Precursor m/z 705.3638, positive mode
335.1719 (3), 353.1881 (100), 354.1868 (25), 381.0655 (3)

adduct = [2M+H]+
neutral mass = 352.1787
formula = C21H24N2O3
instrument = Bruker timsTOF Pro 2
collision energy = 20 eV
ccs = 245.3
